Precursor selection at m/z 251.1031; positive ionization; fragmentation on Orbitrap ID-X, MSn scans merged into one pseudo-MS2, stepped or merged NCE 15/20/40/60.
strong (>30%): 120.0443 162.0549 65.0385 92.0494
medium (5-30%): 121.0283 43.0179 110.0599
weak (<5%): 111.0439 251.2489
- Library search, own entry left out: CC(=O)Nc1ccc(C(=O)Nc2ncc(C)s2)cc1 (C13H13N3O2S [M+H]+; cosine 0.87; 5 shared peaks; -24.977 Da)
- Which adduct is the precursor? [M+H]+
- Formula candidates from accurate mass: C12H14N2O4 (+1.9 ppm), C15H13F3 (-4.4 ppm), C10H19O5P (-4.7 ppm); 7 CHNOPSFCl formulas within 5 ppm
- What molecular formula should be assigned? C12H14N2O4
- Which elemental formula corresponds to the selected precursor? C12H15N2O4+
- Compound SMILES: CC(=O)Nc1ccc(C(=O)N(C)CC(=O)O)cc1
